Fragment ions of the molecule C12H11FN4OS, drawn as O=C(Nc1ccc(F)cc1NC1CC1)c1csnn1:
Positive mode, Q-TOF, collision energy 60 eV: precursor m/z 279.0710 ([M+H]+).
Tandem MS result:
major: 84.9745,95.0295 [C6H4F+],98.0399,110.0398 [C6H5FN+],122.0400 [C7H5FN+],137.0511 [C7H6FN2+],149.0511 [C8H6FN2+]. moderate: 83.0287,107.0291 [C7H4F+],108.0245 [C6H3FN+],108.0365 [C7H5F+],111.0476 [C6H6FN+],121.0320 [C7H4FN+],125.0516 [C6H6FN2+],126.0584 [C6H7FN2+],134.0407 [C8H5FN+],135.0483 [C8H6FN+],148.0553 [C9H7FN+],158.0409,161.0510 [C9H6FN2+].
CCS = 158.7
